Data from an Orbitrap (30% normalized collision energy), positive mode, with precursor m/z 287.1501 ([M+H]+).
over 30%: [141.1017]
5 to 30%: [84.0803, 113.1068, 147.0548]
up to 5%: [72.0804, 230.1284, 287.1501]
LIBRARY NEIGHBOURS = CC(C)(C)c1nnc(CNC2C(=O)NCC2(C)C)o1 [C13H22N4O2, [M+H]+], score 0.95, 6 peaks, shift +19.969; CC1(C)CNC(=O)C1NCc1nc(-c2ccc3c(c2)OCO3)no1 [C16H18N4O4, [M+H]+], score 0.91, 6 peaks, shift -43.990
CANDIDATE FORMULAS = C11H23FO7 (+0.1 ppm), C15H18N4O2 (-0.5 ppm), C10H19ClN8 (+2.5 ppm), C10H21F3N4S (-3.8 ppm), C12H19FN4O3 (-4.5 ppm); 14 CHNOPSFCl formulas within 5 ppm
FORMULA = C15H18N4O2
PRECURSOR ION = C15H19N4O2+
FRAGMENTS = 230.1284 C13H16N3O+, 147.0548 C8H7N2O+, 141.1017 C7H13N2O+, 113.1068 C6H13N2+, 84.0803 C5H10N+
DIAGNOSTIC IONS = 72.0804 = valine immonium
SMILES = CC1(C)CNC(=O)C1NCc1nnc(-c2ccccc2)o1
